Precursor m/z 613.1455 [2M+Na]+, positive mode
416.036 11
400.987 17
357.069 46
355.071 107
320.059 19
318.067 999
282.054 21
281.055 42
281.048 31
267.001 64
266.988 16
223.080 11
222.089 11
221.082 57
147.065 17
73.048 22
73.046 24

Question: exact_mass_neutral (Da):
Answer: 295.0779
Question: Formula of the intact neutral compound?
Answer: C16H13N3OS
Question: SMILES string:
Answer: c1sc(-c2ccccn2)nc1-c1ccc(NC(C)=O)cc1
Question: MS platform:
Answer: Bruker timsTOF Pro 2
Question: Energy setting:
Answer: 40 eV
Question: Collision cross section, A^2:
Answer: 228.9
